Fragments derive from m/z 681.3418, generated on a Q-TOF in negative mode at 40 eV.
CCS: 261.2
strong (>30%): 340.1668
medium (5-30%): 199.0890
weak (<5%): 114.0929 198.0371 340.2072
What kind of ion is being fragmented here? [2M-H]-
Suggest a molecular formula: C19H23N3O3
Ion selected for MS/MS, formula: C38H45N6O6-
Structural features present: urea; benzene ring; pyridine
Give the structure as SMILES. CC1CN(C(=O)Nc2ccnc(OCc3ccccc3)c2)CCCO1
